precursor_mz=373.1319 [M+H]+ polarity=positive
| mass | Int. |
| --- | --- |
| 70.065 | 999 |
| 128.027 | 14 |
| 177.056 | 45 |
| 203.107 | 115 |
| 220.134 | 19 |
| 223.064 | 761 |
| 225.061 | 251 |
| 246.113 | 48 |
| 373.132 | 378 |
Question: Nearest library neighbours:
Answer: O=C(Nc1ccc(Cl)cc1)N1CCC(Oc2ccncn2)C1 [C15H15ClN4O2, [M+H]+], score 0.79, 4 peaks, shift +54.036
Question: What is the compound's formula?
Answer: C20H21ClN2O3
Question: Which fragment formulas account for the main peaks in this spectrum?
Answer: 223.064 C11H12ClN2O+; 203.107 C13H15O2+; 70.065 C4H8N+
Question: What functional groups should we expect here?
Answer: urea, benzene ring, pyrrolidine, aryl chloride
Question: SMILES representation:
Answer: c1ccc(Cl)cc1NC(=O)N1CCCC1c1ccc2c(c1)OCCCO2
Question: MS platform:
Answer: Bruker timsTOF Pro 2
Question: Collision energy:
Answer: 20 eV
Question: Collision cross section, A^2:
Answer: 188.8
